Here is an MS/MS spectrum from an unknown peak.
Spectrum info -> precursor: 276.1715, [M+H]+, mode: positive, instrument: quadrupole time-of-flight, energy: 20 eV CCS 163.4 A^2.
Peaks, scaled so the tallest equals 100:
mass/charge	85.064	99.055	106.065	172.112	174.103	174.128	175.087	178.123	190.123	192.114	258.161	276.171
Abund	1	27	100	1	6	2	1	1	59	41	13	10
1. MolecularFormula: C15H21N3O2
2. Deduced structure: CCC(C)C(=O)Nc1ccccc1CN1CCNC1=O
